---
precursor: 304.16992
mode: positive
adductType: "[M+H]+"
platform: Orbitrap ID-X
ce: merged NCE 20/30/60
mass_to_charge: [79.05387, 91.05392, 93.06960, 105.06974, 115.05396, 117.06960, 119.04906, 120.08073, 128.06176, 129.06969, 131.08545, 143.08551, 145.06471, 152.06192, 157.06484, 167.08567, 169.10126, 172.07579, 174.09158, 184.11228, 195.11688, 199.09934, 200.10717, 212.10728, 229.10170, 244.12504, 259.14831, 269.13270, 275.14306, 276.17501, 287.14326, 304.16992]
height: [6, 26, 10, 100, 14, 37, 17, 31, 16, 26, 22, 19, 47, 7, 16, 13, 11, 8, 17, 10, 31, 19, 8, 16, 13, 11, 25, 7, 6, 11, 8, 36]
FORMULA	C21H21NO
SMILES	Cc1ccc(C=C2CNCC(=Cc3ccc(C)cc3)C2=O)cc1
NAME	Ubiquitin Isopeptidase Inhibitor II, F6
